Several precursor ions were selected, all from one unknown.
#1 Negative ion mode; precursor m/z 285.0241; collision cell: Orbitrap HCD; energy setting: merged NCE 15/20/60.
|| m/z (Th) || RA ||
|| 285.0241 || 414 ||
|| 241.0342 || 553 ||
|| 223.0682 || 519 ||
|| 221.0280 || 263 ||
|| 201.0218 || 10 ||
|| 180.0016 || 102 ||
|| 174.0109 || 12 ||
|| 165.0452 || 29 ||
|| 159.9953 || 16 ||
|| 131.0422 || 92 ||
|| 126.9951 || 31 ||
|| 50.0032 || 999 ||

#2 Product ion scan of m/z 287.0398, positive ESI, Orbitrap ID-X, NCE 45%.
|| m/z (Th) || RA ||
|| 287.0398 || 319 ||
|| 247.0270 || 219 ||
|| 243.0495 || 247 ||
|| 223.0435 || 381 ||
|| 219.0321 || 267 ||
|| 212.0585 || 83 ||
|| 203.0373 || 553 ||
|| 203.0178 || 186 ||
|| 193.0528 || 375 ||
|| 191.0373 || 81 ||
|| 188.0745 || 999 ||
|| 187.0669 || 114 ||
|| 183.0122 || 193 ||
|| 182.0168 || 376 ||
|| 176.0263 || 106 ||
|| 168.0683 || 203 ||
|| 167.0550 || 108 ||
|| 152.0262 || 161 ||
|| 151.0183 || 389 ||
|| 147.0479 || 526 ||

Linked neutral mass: 286.0314 from 285.0241 as [M-H]-, 286.0325 from 287.0398 as [M+H]+
Formula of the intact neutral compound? C12H9ClF2N2O2
Major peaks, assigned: from the [M+H]+ precursor, 223.0435 C11H9ClFN2+; 219.0321 C11H8ClN2O+; 203.0373 C11H8ClN2+; 193.0528 C10H10ClN2+; 188.0745 C11H9FN2+
Title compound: 1-(2-chlorophenyl)-5-(difluoromethyl)-3-methyl-1H-pyrazole-4-carboxylic acid
Q: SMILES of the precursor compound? Cc1nn(-c2ccccc2Cl)c(C(F)F)c1C(=O)O
